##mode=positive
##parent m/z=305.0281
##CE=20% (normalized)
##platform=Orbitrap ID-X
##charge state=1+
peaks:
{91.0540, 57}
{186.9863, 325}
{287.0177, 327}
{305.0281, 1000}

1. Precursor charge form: [M+H]+
2. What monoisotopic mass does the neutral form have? 304.0211
3. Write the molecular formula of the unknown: C14H13BrN2O
4. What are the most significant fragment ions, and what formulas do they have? 287.0177 C14H12BrN2+, 186.9863 C6H8BrN2+, 91.0540 C7H7+
5. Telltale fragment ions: 91.0540 = benzyl/tropylium
6. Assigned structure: Cc1nc(NC(=O)Cc2ccccc2)ccc1Br
